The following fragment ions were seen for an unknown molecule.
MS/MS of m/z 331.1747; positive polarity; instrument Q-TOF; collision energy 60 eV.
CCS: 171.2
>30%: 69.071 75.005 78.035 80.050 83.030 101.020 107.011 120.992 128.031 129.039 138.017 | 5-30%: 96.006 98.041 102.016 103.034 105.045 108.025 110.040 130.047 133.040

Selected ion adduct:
[M+H]+
Formula:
C15H21F3N4O
Name:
1-cyclopropyl-N-(2,2-dimethylcyclohexyl)-5-(trifluoromethyl)-1H-1,2,3-triazole-4-carboxamide
Structural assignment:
CC1(C)CCCCC1NC(=O)c1nnn(C2CC2)c1C(F)(F)F
